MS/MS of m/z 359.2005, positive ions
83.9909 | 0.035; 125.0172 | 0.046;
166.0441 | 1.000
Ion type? [M+H]+
Proposed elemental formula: C18H26N6S
Assign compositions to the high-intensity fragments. 166.0441 C7H8N3S+
Identify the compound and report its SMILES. Cc1nn2c(CN3CCCCCC3c3c(C)n[nH]c3C)c(C)nc2s1
Which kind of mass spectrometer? Bruker timsTOF Pro 2
Energy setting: stepped 20/40/60 eV
CCS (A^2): 266.5
